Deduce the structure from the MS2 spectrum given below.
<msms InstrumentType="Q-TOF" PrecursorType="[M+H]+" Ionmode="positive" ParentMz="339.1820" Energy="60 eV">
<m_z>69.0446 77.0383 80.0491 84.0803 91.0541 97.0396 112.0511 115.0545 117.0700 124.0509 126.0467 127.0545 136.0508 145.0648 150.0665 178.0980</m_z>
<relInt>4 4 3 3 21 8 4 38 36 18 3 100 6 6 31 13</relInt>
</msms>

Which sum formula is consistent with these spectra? C19H22N4O2
Identify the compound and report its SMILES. O=C(NC1CCCN(c2ncc[nH]c2=O)C1)C1CC1c1ccccc1
